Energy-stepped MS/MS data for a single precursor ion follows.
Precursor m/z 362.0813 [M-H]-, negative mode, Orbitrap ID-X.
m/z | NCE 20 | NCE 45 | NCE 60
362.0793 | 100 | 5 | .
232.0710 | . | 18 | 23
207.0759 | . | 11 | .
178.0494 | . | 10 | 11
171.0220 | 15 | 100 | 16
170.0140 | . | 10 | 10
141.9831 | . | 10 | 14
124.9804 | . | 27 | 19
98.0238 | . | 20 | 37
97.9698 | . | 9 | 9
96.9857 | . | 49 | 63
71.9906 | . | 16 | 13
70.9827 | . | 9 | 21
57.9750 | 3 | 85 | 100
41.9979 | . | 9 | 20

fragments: 207.0759 C10H11N2O3-; 178.0494 C9H8NO3-; 171.0220 C6H7N2O2S-; 141.9831 C4H2N2O2S-; 124.9804 C4HN2OS-; 98.0238 C4H4NO2-; 96.9857 C3HN2S-; 41.9979 CNO-
formula: C16H17N3O5S
smiles: CCOC(=O)c1csc(NC(=O)C2CC(=O)N(Cc3ccco3)C2)n1
name: ethyl 2-({[1-(furan-2-ylmethyl)-5-oxopyrrolidin-3-yl]carbonyl}amino)-1,3-thiazole-4-carboxylate
